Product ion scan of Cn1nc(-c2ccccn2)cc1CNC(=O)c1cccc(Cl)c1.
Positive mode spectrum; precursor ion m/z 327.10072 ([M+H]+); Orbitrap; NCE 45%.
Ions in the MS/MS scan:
(129.05736,0.03); (130.06519,0.21); (138.99460,0.08) C7H4ClO+; (160.08697,0.17) C9H10N3+; (172.08701,1.00) C10H10N3+; (327.10089,0.04) C17H16ClN4O+
